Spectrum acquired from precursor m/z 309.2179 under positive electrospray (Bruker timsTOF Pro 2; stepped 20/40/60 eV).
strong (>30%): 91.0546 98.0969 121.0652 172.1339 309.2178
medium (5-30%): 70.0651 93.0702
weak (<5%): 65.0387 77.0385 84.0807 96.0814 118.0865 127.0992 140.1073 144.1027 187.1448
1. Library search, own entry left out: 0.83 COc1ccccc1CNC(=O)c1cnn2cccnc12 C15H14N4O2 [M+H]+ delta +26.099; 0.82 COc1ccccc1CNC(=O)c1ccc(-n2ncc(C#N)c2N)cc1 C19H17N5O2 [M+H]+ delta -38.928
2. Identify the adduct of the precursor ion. [M+H]+
3. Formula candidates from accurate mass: C10H28N8OS (-0.2 ppm), C17H28N2O3 (+2.0 ppm), C16H33ClO3 (-3.9 ppm); 15 CHNOPSFCl formulas within 10 ppm
4. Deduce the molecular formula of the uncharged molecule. C17H28N2O3
5. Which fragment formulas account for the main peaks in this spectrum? 172.1339 C9H18NO2+, 121.0652 C8H9O+, 98.0969 C6H12N+, 93.0702 C7H9+, 91.0546 C7H7+, 70.0651 C4H8N+, 65.0387 C5H5+
6. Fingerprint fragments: 91.0546 = benzyl/tropylium, 84.0807 = tetrahydropyridinium (piperidine type)
7. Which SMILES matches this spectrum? COCC(O)CN1CCC(NCc2ccccc2OC)CC1
